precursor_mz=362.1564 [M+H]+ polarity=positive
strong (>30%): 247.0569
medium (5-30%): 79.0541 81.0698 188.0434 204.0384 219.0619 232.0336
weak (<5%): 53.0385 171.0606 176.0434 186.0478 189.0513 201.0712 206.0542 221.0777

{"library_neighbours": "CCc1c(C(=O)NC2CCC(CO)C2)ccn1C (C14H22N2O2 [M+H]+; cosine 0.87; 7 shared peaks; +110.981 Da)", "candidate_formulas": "C12H23ClF3N5O2 (-0.3 ppm), C20H21F2NO3 (+0.5 ppm), C9H28N7O2PS2 (+2.1 ppm), C14H27Cl2F2N3O (-2.2 ppm); 36 CHNOPSFCl formulas within 5 ppm", "formula": "C20H21F2NO3", "fragments": "247.0569 C14H9F2O2+, 219.0619 C13H9F2O+, 204.0384 C12H6F2O+, 81.0698 C6H9+, 79.0541 C6H7+", "groups": "amide, alcohol, methoxy, benzene ring, aryl fluoride", "smiles": "COc1ccc(-c2ccc(C(=O)NCCC3(O)CCC3)c(F)c2)c(F)c1", "name": "2',3-difluoro-N-[2-(1-hydroxycyclobutyl)ethyl]-4'-methoxy-[1,1'-biphenyl]-4-carboxamide", "instrument": "Orbitrap ID-X", "collision_energy": "NCE 60%"}
